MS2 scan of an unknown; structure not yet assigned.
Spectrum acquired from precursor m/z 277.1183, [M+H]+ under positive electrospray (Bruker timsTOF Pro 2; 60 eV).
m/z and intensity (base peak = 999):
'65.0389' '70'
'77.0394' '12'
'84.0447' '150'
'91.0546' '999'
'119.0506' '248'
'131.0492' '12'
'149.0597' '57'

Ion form [M+H]+; neutral M computed as 277.1183 - 1.0073 = 276.1110.
Exam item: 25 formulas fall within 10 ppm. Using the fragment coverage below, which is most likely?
C14H16N2O4 +0.1 ppm, 100%
C8H17N6O3P +3.8 ppm, 100%
C12H15F3N2O2 +8.9 ppm, 99%
C12H13FN6O -8.9 ppm, 100%
C10H12N8O2 +9.8 ppm, 100%
The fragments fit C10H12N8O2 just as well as C14H16N2O4, but the true formula is C14H16N2O4 (+0.1 ppm, RDBE 8).
The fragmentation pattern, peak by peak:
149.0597 C9H9O2+, loss of C5H8N2O2
119.0506 C8H7O+, loss of C6H10N2O3
91.0546 C7H7+, loss of C7H10N2O4; benzyl/tropylium
84.0447 C4H6NO+, loss of C10H11NO3
65.0389 C5H5+, loss of C9H12N2O4
Portions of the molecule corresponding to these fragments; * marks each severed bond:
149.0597 *CCc1ccc2c(c1)OCO2
84.0447 *C1CCC(=O)N1
The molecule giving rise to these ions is O=C1CCC(C(=O)NCCc2ccc3c(c2)OCO3)N1 (C14H16N2O4).
